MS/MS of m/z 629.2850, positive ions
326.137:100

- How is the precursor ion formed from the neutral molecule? [2M+Na]+
- Formula: C17H21NO4
- Instrument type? Bruker timsTOF Pro 2
- Collision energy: 20/40/60 eV combined
- CCS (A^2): 248.2
